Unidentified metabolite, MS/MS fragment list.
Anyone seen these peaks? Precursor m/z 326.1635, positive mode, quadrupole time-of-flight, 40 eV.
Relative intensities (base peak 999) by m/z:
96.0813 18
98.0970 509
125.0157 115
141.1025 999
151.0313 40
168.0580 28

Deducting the [M+H]+ adduct from the precursor gives 326.1635 - 1.0073 = 325.1562 Da.
Mass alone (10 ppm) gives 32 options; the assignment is C16H24ClN3O2, error +1.6 ppm, RDBE 6.
Fragment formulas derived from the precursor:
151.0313 C9H8Cl+, loss of C7H17N3O2
141.1025 C7H13N2O+, loss of C9H12ClNO
125.0157 C7H6Cl+, loss of C9H19N3O2; chlorobenzyl
98.0970 C6H12N+, loss of C10H13ClN2O2
Pretty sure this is O=C(NCC(O)Cc1cccc(Cl)c1)NCC1CCNCC1 - formula checks out as C16H24ClN3O2.
